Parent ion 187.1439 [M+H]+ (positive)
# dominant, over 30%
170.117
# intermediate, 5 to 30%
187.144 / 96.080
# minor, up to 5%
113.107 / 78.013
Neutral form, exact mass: 186.1368. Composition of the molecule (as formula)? C9H18N2O2. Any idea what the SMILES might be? N1(CCC(=O)OC)CCCC(N)C1. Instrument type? Orbitrap ID-X. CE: NCE 20%.
